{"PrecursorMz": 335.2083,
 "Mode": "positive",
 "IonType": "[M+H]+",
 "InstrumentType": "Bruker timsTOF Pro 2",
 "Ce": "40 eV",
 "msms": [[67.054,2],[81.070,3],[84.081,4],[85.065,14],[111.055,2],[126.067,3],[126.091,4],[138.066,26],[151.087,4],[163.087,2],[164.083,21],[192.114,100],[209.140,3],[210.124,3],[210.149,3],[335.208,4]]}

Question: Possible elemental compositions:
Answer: C10H26N10OS (-0.5 ppm), C17H26N4O3 (+1.6 ppm), C16H30O7 (+5.6 ppm), C15H25F3N4O (+8.9 ppm), C14H27F5N2O (-10.0 ppm); 21 CHNOPSFCl formulas within 10 ppm
Question: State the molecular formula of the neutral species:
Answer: C17H26N4O3
Question: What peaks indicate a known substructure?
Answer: 84.081 = tetrahydropyridinium (piperidine type)
Question: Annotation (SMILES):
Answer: Cn1ccnc(N2CCCC(NC(=O)CC3CCCCO3)C2)c1=O
